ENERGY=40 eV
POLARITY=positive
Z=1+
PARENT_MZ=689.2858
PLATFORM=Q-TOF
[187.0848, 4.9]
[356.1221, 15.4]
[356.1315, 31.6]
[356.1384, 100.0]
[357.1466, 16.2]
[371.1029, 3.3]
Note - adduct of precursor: [2M+Na]+
Neutral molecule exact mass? 333.1477
Based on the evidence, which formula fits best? C20H19N3O2
Q: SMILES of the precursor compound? N#Cc1ccccc1OCCN1CCC2(C1)C(=O)Nc1ccccc12
